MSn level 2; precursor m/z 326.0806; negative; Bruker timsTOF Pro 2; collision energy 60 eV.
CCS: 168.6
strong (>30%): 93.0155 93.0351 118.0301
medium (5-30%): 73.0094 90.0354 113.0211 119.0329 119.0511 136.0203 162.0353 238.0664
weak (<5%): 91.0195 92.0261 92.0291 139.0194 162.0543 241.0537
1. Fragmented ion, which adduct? [M-H]-
2. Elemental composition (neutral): C16H13F4NO2
3. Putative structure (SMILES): CC(NC(=O)c1ccccc1OC(F)F)c1ccc(F)cc1F
